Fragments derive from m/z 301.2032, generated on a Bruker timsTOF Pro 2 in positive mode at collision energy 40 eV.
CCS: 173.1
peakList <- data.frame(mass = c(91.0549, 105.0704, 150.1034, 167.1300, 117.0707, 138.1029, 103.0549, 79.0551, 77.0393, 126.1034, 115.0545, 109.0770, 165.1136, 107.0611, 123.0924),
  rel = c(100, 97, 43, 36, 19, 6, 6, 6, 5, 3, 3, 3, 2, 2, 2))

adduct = [M+H]+
formula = C17H24N4O
smiles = Cc1cc(CNC(CCO)c2ccccc2)nc(N(C)C)n1
